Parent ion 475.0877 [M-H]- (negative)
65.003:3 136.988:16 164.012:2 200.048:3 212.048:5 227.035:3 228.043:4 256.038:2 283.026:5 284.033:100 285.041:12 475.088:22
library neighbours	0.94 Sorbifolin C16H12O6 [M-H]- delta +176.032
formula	C22H20O12
fragments	285.041 C15H9O6-, 284.033 C15H8O6-, 283.026 C15H7O6-, 136.988 C6HO4-
class	Phenylpropanoids and polyketides / Flavonoids
np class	Shikimates and Phenylpropanoids > Flavonoids > Flavones
name	Scutellarin methylester
smiles	COC(=O)C1OC(Oc2cc3oc(-c4ccc(O)cc4)cc(=O)c3c(O)c2O)C(O)C(O)C1O
reported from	Scoparia dulcis
instrument	Orbitrap ID-X
collision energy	NCE 20/45/60 merged
